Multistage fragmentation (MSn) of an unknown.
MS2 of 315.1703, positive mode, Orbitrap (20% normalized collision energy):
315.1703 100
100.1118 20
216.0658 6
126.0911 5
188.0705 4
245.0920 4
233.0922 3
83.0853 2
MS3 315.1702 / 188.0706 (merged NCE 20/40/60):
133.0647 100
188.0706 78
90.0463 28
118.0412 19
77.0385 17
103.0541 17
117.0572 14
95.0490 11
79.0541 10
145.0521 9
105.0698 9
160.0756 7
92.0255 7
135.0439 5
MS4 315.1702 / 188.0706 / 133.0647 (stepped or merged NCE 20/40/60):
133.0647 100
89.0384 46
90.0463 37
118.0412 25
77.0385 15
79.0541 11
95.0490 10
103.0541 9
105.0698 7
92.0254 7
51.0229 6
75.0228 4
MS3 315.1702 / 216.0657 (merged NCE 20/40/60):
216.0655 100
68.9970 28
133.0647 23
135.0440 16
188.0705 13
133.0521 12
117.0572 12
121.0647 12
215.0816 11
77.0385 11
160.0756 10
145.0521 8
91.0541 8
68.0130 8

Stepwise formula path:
C18H23N2O3+, minus C7H13NO gives C11H10NO2+, minus C2HNO gives C9H9O+
C18H23N2O3+, minus C6H13N gives C12H10NO3+
What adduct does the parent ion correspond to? [M+H]+
Top-ranked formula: C18H22N2O3
Translate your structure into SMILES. COc1cccc(-c2cc(CC(=O)N3CCCCC3C)no2)c1
